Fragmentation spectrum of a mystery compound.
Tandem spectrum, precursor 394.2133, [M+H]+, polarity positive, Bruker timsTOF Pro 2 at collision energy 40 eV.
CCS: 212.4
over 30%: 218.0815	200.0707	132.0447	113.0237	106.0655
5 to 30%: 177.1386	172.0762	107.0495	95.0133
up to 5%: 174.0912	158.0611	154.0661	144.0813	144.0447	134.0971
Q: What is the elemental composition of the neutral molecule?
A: C23H27N3O3
Q: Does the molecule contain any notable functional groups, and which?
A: carboxylic acid; amide; tertiary amine; aniline nitrogen; benzene ring; piperazine
Q: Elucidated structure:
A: C1CN(c2cccc(C)c2)CCN1Cc1ccc(NC(=O)C2(C(=O)O)CC2)cc1
